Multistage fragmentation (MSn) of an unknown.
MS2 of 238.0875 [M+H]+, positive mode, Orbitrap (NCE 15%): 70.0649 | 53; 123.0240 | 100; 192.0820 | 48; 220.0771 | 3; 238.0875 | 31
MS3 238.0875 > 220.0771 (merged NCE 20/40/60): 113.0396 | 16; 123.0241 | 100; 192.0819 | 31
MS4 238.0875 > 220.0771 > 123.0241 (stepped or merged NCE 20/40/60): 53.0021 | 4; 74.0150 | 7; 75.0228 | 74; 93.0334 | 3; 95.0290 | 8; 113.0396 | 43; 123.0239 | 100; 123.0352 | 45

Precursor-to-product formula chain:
C12H13FNO3+ -(H2O)-> C12H11FNO2+ -(C5H7NO)-> C7H4FO+
Which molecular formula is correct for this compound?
C12H12FNO3
Give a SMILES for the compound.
O=C(O)C1CCCN1C(=O)c1ccc(F)cc1
